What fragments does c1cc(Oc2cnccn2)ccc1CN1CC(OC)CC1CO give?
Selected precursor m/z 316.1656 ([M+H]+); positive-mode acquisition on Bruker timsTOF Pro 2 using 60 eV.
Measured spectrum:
dominant, 30-100%: [157.0763 [C10H9N2+], 130.0654 [C9H8N+], 103.0545 [C8H7+]]
intermediate, 5-30%: [156.0683 [C10H8N2+], 142.0528 [C9H6N2+], 117.0573 [C8H7N+], 90.0467 [C7H6+], 77.0389 [C6H5+]]
minor, 0-5%: [116.0501 [C8H6N+], 115.0546, 89.0388 [C7H5+], 79.0294 [C4H3N2+]]
